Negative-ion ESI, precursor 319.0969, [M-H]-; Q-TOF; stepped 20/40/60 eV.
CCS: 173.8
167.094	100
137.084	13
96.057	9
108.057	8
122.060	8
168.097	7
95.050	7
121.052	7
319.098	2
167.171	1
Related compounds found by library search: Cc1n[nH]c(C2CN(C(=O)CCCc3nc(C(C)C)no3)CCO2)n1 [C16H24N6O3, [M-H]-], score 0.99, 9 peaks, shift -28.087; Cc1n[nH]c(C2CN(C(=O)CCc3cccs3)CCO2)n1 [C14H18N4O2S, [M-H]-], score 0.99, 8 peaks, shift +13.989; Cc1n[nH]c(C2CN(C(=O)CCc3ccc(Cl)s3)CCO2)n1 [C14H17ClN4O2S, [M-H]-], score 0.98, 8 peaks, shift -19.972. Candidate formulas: C15H17ClN4O2 (+0.5 ppm), C12H17F5O4 (-1.6 ppm), C10H20ClF3N4S (-2.4 ppm); 72 CHNOPSFCl formulas within 10 ppm. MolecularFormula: C15H17ClN4O2. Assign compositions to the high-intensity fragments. 167.094 C7H11N4O-, 137.084 C6H9N4-, 96.057 C4H6N3-. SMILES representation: Cc1n[nH]c(C2CN(C(=O)Cc3ccccc3Cl)CCO2)n1.
